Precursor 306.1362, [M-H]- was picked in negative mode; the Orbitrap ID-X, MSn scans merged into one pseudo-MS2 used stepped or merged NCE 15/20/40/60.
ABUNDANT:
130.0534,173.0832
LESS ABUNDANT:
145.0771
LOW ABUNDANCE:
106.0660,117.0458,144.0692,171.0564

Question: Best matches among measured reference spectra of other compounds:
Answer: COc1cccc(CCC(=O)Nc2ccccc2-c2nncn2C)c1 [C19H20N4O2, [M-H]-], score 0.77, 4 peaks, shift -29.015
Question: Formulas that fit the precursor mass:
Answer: C9H19ClFN9 (-0.4 ppm), C17H17N5O (+0.5 ppm), C17H25NS2 (+2.1 ppm), C9H21N7O3S (+2.7 ppm), C14H18FN5O2 (-3.2 ppm); 12 CHNOPSFCl formulas within 5 ppm
Question: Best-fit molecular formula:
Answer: C17H17N5O
Question: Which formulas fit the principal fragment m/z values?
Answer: 173.0832 C9H9N4-, 130.0534 C8H6N2-, 106.0660 C7H8N-
Question: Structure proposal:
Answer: c1ccc(C)c(NC(=O)Nc2ccc(-n3cc(C)nn3)cc2)c1
Question: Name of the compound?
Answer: DDX3-IN-1
